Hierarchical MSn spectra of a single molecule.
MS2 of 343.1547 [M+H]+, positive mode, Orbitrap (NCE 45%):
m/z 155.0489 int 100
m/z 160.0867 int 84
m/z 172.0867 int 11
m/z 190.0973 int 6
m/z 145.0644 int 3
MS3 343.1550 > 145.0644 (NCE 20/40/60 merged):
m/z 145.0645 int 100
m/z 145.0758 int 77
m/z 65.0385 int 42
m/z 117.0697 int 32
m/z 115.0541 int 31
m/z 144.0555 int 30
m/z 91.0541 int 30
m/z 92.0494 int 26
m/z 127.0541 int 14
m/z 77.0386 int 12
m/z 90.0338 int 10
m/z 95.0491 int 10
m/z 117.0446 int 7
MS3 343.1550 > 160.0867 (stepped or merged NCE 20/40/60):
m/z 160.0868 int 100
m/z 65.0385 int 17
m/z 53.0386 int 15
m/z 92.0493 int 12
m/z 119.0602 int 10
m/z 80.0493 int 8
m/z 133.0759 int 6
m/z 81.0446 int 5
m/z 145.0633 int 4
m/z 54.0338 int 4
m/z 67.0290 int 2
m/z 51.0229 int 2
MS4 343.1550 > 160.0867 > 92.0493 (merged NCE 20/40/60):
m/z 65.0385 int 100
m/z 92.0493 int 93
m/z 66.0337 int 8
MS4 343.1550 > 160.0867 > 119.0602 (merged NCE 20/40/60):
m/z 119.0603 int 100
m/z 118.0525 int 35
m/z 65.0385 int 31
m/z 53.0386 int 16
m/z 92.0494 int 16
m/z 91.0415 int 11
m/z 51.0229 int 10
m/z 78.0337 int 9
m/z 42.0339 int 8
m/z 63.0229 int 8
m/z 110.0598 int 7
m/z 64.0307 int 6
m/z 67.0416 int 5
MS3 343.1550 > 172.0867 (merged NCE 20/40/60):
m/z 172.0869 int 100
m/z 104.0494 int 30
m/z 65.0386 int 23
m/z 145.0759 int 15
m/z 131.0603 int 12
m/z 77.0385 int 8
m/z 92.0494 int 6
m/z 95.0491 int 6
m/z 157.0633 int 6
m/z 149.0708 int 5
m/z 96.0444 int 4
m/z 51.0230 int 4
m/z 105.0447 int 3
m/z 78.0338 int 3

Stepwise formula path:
C21H19N4O+ -(C12H9NO)-> C9H10N3+ -(C2H3N)-> C7H7N2+
C21H19N4O+ -(C11H9NO)-> C10H10N3+
Top-ranked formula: C21H18N4O
SMILES: Cc1cc2ncc3c(n2n1)CCN(C(=O)c1cccc2ccccc12)C3
